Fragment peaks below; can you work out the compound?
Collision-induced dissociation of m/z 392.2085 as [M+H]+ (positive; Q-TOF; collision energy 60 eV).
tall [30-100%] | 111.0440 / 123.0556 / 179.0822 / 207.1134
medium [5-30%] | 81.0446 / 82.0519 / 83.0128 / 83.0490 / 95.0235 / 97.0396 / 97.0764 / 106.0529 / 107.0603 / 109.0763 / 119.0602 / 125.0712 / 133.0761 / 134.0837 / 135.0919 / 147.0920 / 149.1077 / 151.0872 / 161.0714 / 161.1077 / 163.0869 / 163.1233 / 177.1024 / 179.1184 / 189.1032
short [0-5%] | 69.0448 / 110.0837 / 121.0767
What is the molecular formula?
C22H25N5O2
What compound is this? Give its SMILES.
O1CCCC(C(=O)Nc2cc(C)nc(-c3ccccc3)n2)C1c1nccn1CC
Which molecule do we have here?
rac-(2R,3R)-2-(1-ethyl-1H-imidazol-2-yl)-N-(6-methyl-2-phenylpyrimidin-4-yl)oxane-3-carboxamide
